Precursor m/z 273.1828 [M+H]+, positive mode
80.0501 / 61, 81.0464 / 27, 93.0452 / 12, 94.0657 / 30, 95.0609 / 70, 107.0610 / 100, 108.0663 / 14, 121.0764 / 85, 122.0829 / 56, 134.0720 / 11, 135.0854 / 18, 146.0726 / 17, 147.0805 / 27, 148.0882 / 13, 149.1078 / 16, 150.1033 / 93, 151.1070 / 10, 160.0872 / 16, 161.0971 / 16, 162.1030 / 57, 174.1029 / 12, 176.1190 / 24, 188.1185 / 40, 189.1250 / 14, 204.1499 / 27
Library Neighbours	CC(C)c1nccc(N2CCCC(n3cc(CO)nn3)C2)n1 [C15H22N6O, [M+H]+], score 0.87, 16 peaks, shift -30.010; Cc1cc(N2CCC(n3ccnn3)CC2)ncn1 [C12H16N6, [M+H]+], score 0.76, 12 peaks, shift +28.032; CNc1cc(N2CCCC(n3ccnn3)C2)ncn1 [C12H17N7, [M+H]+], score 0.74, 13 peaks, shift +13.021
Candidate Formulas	C14H20N6 (+2.1 ppm), C13H24F4O (-3.0 ppm), C13H25ClN4 (-4.6 ppm), C13H24N2O4 (+7.0 ppm); 8 CHNOPSFCl formulas within 10 ppm
Formula	C14H20N6
Precursor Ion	C14H21N6+
Rdbe	8
Smiles	CC(C)c1nccc(N2CCC(n3ccnn3)CC2)n1
Instrument	Bruker timsTOF Pro 2
Collision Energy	60 eV
Ccs	162.9
